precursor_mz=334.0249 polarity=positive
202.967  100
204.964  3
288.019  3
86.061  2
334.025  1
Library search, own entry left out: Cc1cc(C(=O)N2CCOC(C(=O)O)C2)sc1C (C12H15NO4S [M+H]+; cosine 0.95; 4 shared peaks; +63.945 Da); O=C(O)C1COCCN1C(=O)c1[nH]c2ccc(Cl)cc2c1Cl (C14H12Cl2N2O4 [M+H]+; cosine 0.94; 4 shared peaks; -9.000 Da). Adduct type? [M+H]+. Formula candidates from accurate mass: C8H10ClF2N3O7 (+0.3 ppm), C13H13Cl2NO5 (+1.6 ppm), C13H9ClN5O2P (-1.8 ppm), C12H8ClN7OS (-7.0 ppm), C15H9FNO5P (-7.8 ppm); 95 CHNOPSFCl formulas within 10 ppm. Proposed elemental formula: C13H13Cl2NO5. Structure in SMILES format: COc1c(Cl)cc(C(=O)N2CCOCC2C(=O)O)cc1Cl. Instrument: Bruker timsTOF Pro 2. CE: 20 eV. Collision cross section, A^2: 170.9.
